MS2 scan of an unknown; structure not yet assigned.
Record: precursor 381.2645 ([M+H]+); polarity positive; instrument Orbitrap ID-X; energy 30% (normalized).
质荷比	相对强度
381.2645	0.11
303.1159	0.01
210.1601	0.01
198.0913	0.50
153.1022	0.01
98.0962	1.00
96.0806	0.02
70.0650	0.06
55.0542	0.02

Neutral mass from [M+H]+: 381.2645 - 1.0073 = 380.2572 Da.
Searched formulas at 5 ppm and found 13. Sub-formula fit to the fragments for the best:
C13H30F2N10O 0.0 ppm, 69%
C23H32N4O -1.0 ppm, 99%
C15H34ClFN8 -1.8 ppm, 98%
Tied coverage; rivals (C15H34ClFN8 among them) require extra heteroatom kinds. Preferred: C23H32N4O, -1.0 ppm, RDBE 10.
Proposed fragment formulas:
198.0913 C13H12NO+, loss of C10H21N3
98.0962 C6H12N+, loss of C17H21N3O
70.0650 C4H8N+, loss of C19H25N3O
On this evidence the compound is 1-[1-METHYL-4-(4-METHYLPHENYL)-1H-PYRROLE-2-CARBONYL]-4-(1-METHYLPIPERIDIN-4-YL)PIPERAZINE (C23H32N4O), SMILES Cc1ccc(-c2cc(C(=O)N3CCN(C4CCN(C)CC4)CC3)n(C)c2)cc1.
